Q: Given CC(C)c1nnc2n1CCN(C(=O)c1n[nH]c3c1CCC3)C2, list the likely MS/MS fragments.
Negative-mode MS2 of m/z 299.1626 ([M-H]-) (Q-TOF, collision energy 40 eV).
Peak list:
ProductMz|rel. int.|Ion
105.0453|0.22|C6H5N2-
107.0614|0.60|C6H7N2-
133.0764|0.04|C8H9N2-
165.1121|0.02|C8H13N4-
176.0830|1.00|C9H10N3O-
CCS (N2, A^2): 180.2
